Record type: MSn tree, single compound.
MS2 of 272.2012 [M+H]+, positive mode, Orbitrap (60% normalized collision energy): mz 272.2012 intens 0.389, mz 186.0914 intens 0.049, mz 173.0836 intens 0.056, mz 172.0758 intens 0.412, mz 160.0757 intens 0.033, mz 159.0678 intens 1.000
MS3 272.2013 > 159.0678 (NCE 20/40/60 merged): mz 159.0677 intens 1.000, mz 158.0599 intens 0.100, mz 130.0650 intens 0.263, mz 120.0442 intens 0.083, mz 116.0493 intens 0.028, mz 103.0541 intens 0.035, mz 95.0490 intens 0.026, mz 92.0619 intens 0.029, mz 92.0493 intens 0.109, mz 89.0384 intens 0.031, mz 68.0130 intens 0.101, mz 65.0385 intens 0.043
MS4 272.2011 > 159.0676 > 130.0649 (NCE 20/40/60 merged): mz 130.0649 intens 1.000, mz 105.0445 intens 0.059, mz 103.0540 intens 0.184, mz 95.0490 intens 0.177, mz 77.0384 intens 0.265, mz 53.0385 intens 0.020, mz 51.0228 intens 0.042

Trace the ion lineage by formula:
C18H26NO+ -(C8H17)-> C10H9NO+ -(CHO)-> C9H8N+
{"formula": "C18H25NO", "name": "2-Nonylquinolin-4(1h)-One", "smiles": "CCCCCCCCCc1cc(=O)c2ccccc2[nH]1"}
